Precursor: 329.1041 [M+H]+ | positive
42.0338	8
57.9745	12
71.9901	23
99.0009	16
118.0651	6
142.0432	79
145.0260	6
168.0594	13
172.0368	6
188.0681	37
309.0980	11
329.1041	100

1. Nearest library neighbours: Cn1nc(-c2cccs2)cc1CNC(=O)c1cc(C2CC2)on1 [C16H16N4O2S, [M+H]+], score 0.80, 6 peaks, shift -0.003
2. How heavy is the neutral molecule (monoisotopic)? 328.0970
3. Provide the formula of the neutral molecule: C14H15F3N4S
4. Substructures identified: aniline nitrogen; benzene ring; piperazine; trifluoromethyl
5. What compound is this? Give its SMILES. Cc1nnc(N2CCN(c3cccc(C(F)(F)F)c3)CC2)s1
6. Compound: 1-(5-methyl-1,3,4-thiadiazol-2-yl)-4-[3-(trifluoromethyl)phenyl]piperazine
7. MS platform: Orbitrap ID-X, MSn scans merged into one pseudo-MS2
8. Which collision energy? merged NCE 20/40/45/60
